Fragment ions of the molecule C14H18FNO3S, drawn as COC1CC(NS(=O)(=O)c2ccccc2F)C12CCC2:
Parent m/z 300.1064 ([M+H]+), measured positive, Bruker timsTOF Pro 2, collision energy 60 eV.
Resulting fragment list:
+++ [over 30%]: 74.016	75.023 [C6H3+]	77.039	80.050 [C5H6N+]	91.055 [C7H7+]	95.030 [C6H4F+]
++ [5 to 30%]: 65.039 [C5H5+]	67.055 [C5H7+]	78.048	81.071 [C6H9+]	93.057 [C6H7N+]	108.082	113.041	123.035 [C3H9NO2S+]
